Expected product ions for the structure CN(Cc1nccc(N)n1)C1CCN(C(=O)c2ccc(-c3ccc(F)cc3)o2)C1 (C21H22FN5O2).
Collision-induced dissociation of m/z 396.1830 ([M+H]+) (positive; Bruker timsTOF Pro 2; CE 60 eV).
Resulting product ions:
LARGE: m/z 133.045 [C9H6F+]	189.035 [C11H6FO2+]
MEDIUM: m/z 96.056 [C4H6N3+]	123.067 [C5H7N4+]
SMALL: m/z 109.064	110.071 [C5H8N3+]	122.071 [C6H8N3+]	137.083 [C6H9N4+]
